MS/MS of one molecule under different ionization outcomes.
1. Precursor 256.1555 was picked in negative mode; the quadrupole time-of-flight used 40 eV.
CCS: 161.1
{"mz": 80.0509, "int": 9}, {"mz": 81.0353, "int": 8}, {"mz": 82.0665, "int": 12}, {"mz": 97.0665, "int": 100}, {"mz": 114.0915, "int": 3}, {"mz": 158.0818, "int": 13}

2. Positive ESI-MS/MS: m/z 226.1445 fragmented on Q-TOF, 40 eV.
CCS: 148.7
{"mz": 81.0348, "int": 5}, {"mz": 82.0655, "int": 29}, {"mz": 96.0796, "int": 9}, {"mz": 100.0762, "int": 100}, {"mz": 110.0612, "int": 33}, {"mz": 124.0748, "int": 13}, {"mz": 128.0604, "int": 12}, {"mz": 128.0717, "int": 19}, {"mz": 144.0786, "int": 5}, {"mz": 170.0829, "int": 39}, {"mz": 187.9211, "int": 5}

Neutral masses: 257.1628 from 256.1555 as [M-H]-; 257.1634 from 226.1445 as [M+H-CH3OH]+.
FORMULA: C13H23NO4
FRAGMENTS: from the [M-H]- precursor, 158.0818 C7H12NO3-; 97.0665 C6H9O-; 82.0665 C5H8N-; 81.0353 C5H5O-; 80.0509 C5H6N-
NAME: 1-(3,3-dimethylbutanoyl)-2-(methoxymethyl)pyrrolidine-2-carboxylic acid
SMILES: COCC1(C(=O)O)CCCN1C(=O)CC(C)(C)C
